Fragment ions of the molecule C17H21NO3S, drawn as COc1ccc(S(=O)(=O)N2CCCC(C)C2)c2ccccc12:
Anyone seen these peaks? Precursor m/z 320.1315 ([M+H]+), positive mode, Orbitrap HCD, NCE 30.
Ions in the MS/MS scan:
**over 30%** 157.0647 173.0598 175.0754 221.0268
**5 to 30%** 98.0963
**up to 5%** 190.1338 320.1295
